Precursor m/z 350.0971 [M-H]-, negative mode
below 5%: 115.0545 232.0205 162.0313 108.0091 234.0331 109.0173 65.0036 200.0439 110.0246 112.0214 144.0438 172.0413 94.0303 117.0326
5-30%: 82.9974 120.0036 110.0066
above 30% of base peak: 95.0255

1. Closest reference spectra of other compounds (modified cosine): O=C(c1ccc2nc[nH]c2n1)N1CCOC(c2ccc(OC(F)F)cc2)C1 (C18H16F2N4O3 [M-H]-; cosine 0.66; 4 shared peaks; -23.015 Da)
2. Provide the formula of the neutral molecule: C19H17N3O2S
3. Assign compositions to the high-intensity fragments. 120.0036 C7H4S-, 95.0255 C4H3N2O-, 82.9974 C4H3S-
4. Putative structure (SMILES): O=C(c1ccc(=O)[nH]n1)N(Cc1cccs1)C1Cc2ccccc2C1
5. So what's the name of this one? N-(2,3-dihydro-1H-inden-2-yl)-6-oxo-N-[(thiophen-2-yl)methyl]-1,6-dihydropyridazine-3-carboxamide
6. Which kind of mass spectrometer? Bruker timsTOF Pro 2
7. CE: 60 eV
8. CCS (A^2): 188.8
